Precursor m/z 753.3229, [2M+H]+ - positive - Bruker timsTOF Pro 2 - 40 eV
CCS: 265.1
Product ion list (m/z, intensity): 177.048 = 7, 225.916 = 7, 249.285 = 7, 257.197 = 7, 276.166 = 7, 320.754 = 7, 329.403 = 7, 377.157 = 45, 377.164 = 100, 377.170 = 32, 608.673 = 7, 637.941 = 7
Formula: C18H24N4O3S
Fragments: 177.048 C9H9N2S+
Smiles: CC1CCCN(C(=O)c2cnn(-c3ccccc3S(C)(=O)=O)c2)C1CN
